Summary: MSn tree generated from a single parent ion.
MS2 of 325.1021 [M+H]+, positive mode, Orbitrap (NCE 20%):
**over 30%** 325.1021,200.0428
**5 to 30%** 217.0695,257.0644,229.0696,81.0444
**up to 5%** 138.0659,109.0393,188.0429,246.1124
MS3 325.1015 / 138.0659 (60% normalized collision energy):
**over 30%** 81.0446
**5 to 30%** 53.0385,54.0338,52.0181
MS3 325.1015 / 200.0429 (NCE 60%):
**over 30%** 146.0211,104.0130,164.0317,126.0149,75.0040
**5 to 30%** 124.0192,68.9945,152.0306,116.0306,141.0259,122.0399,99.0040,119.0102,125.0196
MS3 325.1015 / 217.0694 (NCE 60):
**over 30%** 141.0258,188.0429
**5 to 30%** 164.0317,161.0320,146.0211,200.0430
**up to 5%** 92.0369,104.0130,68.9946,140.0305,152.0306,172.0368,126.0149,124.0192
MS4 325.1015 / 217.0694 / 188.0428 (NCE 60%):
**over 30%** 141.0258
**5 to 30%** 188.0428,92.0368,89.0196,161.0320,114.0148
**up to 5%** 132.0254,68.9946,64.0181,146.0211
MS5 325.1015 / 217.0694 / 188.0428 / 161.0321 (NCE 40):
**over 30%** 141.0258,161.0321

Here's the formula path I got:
C13H12F3N6O+, minus C7H4F3N3 gives C6H8N3O+
C13H12F3N6O+, minus C5H7N3O gives C8H5F3N3+
C13H12F3N6O+, minus C5H4N2O gives C8H8F3N4+, minus CH3N gives C7H5F3N3+, minus CHN gives C6H4F3N2+
Question: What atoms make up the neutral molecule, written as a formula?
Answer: C13H11F3N6O
Question: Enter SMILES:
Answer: c1(CNC(=O)Cn2ccnc2)nnc2cc(C(F)(F)F)ccn12
